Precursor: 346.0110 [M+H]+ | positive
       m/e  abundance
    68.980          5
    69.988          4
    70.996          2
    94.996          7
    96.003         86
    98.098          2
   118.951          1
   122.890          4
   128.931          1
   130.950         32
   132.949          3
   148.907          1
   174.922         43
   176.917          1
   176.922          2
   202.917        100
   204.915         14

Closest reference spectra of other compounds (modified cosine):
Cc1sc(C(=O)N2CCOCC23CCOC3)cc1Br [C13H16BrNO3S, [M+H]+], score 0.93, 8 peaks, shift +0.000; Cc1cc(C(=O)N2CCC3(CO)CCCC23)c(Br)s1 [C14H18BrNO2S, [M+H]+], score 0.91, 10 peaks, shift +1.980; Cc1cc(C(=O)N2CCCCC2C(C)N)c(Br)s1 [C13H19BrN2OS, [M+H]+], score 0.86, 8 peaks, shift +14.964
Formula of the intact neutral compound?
C13H16BrNO3S
Detected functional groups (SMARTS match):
carboxylic acid, amide, piperidine, thiophene, aryl bromide
Suggested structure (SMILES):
Cc1cc(C(=O)N2CC(C(=O)O)CCC2C)c(Br)s1
Name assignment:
1-(2-bromo-5-methylthiophene-3-carbonyl)-6-methylpiperidine-3-carboxylic acid
Instrument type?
Bruker timsTOF Pro 2
Energy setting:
60 eV
Collision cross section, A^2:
166.5
